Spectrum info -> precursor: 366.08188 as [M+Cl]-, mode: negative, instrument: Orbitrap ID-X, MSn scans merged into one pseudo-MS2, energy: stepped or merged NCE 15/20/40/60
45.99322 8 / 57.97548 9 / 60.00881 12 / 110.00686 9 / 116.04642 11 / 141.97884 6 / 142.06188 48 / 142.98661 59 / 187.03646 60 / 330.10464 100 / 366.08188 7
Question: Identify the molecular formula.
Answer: C12H21N5O2S2
Question: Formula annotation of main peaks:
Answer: 330.10464 C12H20N5O2S2-, 187.03646 C7H11N2S2-, 142.98661 C5H5NS2-
Question: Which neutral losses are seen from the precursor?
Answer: ClH (hydrogen chloride) to 330.10464
Question: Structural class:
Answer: Thiazoles
Question: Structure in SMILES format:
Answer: s1cc(CSCCNC(=C[N+](=O)[O-])NC)nc1CN(C)C
Question: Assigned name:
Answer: Axid Ar
